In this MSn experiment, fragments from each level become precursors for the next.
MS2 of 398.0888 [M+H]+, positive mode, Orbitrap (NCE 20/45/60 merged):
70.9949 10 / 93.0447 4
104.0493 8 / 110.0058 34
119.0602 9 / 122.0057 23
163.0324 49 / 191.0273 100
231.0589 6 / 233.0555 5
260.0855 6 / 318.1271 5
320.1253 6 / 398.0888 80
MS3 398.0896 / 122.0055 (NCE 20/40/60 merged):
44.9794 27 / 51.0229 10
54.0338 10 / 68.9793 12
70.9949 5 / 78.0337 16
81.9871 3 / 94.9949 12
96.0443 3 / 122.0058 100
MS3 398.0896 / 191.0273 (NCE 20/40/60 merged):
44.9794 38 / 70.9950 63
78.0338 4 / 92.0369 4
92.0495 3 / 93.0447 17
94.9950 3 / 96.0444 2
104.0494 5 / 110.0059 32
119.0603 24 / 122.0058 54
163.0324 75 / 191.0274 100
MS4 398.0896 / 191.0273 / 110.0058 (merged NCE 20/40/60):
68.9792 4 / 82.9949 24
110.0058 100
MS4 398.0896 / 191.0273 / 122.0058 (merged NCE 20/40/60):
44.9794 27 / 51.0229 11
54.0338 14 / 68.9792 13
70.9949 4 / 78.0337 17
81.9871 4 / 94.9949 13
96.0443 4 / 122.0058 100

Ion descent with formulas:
C16H15F3N5O2S+, minus C7H8F3N3O gives C9H7N2OS+, minus C4H3NO gives C5H4NS+
What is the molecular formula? C16H14F3N5O2S. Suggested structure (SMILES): Cc1nc(-n2cccc2)sc1C(=O)N1CCC(c2noc(C(F)(F)F)n2)C1.
